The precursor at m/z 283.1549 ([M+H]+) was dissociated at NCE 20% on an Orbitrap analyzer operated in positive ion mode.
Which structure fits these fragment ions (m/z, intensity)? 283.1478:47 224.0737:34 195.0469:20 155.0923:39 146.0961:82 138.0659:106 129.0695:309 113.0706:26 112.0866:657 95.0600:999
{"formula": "C16H18N4O", "smiles": "Cn1ccc(CNC(=O)N2C3CCC2c2ccccc23)n1"}
